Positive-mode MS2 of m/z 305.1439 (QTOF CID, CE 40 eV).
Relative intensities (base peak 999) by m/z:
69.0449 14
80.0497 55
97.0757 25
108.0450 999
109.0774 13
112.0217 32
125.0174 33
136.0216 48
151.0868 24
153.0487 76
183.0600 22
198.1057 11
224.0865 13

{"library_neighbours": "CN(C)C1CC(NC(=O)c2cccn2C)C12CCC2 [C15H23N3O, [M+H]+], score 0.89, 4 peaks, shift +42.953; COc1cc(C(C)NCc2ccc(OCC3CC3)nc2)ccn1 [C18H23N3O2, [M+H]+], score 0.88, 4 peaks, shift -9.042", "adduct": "[M+H]+", "formula": "C15H20N4OS", "fragments": "153.0487 C7H9N2S+, 136.0216 C7H6NS+, 125.0174 C5H5N2S+, 112.0217 C5H6NS+, 108.0450 C6H6NO+, 80.0497 C5H6N+", "smiles": "CCn1cc(C2CSCCN2C(=O)c2c[nH]cc2C)cn1"}
